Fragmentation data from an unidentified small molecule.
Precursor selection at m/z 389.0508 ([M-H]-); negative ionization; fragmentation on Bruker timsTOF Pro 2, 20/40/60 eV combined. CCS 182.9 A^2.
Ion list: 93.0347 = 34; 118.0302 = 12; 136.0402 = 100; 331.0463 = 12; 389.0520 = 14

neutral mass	390.0579
precursor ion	C18H18BrN2O3-
fragments	331.0463 C16H16BrN2O-, 136.0402 C7H6NO2-, 118.0302 C7H4NO-, 93.0347 C6H5O-
formula	C18H19BrN2O3
rdbe	10
groups	amide; benzene ring; aryl bromide
name	4-({[1-(4-bromophenyl)propyl]carbamoyl}methoxy)benzamide
smiles	CCC(NC(=O)COc1ccc(C(N)=O)cc1)c1ccc(Br)cc1
